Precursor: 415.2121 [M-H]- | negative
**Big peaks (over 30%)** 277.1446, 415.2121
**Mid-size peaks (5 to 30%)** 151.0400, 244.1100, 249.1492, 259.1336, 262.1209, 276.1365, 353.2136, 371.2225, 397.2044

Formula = C24H32O6
Precursor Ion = C24H31O6-
Class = Steroids and steroid derivatives
Np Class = Terpenoids > Steroids > Bufadienolides
Groups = ketone, alcohol, steroid-type tetracycle
Smiles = C1CC2(O)C3CCC4CC(O)CCC4(C)C3C(=O)C(O)C2(C)C1c1ccc(=O)oc1
Instrument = Orbitrap ID-X, MSn scans merged into one pseudo-MS2
Collision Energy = stepped or merged NCE 20/40/45/60
